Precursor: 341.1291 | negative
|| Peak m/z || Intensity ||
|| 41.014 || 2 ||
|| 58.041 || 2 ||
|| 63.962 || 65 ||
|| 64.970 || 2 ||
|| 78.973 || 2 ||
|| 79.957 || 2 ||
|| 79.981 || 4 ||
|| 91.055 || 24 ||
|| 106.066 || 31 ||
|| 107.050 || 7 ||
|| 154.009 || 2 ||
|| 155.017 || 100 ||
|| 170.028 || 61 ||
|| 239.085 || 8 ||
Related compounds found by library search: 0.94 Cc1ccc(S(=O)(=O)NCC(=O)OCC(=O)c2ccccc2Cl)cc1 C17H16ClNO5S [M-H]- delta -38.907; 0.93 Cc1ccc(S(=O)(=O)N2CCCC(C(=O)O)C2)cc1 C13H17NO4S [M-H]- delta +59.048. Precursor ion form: [M-H]-. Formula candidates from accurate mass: C14H22N4O4S (+0.6 ppm), C14H19F5N2O2 (-0.9 ppm), C7H19F5N8S (-2.9 ppm), C19H19FN2O3 (-4.7 ppm); 35 CHNOPSFCl formulas within 5 ppm. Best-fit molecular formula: C14H22N4O4S. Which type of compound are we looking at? Amino acids, peptides, and analogues. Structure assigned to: Tame. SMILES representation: C(CCCN=C(N)N)(NS(=O)(=O)c1ccc(C)cc1)C(=O)OC. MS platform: Orbitrap ID-X. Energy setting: 60% (normalized).
